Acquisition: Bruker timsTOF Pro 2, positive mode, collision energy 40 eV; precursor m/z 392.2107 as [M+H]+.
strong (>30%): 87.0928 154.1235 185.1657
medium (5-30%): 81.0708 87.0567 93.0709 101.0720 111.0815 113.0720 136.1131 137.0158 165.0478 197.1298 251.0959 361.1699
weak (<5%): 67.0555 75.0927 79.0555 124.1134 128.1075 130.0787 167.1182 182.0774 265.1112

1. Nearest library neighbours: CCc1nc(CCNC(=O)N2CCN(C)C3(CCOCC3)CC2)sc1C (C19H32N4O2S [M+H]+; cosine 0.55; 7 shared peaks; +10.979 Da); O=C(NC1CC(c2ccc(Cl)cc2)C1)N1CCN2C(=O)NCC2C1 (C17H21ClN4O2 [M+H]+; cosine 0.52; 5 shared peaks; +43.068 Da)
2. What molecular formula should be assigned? C21H30ClN3O2
3. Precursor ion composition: C21H31ClN3O2+
4. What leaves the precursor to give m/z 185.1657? C11H10ClNO
5. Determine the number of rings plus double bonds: 8
6. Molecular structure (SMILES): CN1CCN(C(=O)NCC2(c3ccc(Cl)cc3)CC2)CCC12CCOCC2
